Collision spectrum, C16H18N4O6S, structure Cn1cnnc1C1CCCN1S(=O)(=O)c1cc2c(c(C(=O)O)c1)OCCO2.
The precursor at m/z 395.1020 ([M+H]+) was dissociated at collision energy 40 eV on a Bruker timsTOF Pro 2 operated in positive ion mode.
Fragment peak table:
137.023/6% [C7H5O3+] 179.034/100% [C9H7O4+] 188.035/6% 195.029/17% 207.041/22% 242.996/85% [C9H7O6S+] 294.044/19% [C13H12NO5S+] 312.055/16% [C13H14NO6S+]
